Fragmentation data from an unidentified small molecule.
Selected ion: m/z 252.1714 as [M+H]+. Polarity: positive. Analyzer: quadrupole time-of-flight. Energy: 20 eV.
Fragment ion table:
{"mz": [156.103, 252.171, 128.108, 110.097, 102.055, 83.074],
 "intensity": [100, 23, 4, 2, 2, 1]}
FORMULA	C13H21N3O2
GROUPS	carboxylic acid, tertiary amine, piperidine, pyrazole
SMILES	Cc1cc(C)n(C2CCCN(C(C)C(=O)O)C2)n1
NAME	2-[3-(3,5-dimethyl-1H-pyrazol-1-yl)piperidin-1-yl]propanoic acid
